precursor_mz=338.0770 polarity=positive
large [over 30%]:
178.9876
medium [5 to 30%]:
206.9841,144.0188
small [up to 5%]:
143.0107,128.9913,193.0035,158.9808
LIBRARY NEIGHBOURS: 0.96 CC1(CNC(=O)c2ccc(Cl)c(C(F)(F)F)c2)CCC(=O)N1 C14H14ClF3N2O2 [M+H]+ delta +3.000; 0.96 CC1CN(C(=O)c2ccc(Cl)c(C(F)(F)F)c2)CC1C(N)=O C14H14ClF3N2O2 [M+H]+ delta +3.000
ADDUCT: [M+H]+
NEUTRAL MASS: 337.0693
FORMULA: C14H15ClF3NO3
PRECURSOR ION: C14H16ClF3NO3+
GROUPS: amide, alcohol, methoxy, benzene ring, pyrrolidine, trifluoromethyl, aryl chloride
SMILES: COC1CC(CO)N(C(=O)c2ccc(Cl)c(C(F)(F)F)c2)C1
NAME: [(2S,4R)-1-[4-chloro-3-(trifluoromethyl)benzoyl]-4-methoxypyrrolidin-2-yl]methanol
INSTRUMENT: Bruker timsTOF Pro 2
COLLISION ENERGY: 60 eV
CCS: 171.0
